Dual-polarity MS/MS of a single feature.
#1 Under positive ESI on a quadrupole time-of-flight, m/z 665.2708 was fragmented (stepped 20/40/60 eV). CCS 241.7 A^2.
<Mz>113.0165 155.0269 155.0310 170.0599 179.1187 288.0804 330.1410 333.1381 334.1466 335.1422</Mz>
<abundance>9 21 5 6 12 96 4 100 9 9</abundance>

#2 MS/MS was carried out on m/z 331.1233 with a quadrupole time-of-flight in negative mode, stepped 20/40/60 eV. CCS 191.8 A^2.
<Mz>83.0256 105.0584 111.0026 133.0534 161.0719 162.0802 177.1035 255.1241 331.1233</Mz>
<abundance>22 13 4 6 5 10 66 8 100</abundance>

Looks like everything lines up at 332.1318 from 665.2708 as [2M+H]+; 332.1306 from 331.1233 as [M-H]- neutral.
Which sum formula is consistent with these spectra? C16H20N4O2S
Fragment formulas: from the [2M+H]+ precursor, 333.1381 C16H21N4O2S+, 288.0804 C14H14N3O2S+, 179.1187 C10H15N2O+, 155.0269 C6H7N2OS+, 113.0165 C4H5N2S+
Report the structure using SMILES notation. N(Cc1csc(NC(C)=O)n1)c1ccc(C(=O)N(C)C)c(C)c1
